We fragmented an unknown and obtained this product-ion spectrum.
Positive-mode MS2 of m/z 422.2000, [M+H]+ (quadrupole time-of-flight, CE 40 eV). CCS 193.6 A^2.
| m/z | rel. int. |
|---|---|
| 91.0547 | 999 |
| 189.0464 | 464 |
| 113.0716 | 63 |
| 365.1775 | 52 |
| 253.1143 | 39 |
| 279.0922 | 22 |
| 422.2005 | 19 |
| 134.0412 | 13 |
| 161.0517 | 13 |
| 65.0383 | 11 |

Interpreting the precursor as [M+H]+ gives M = 422.2000 - 1.0073, i.e. 421.1927 Da.
Formula: C23H24FN5O2, +3.1 ppm, RDBE 14 (one of 112 candidates at 10 ppm).
Annotated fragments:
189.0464 C10H6FN2O+, loss of C13H19N3O
113.0716 C5H9N2O+, loss of C18H16FN3O
91.0547 C7H7+, loss of C16H18FN5O2; benzyl/tropylium
Substructure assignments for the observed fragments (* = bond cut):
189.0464 *C(=O)c1cncn1-c1ccc(F)cc1
91.0547 *Cc1ccccc1
We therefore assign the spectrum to CN(Cc1ccccc1)C(=O)N1CCN(C(=O)c2cncn2-c2ccc(F)cc2)CC1, a compound of formula C23H24FN5O2.
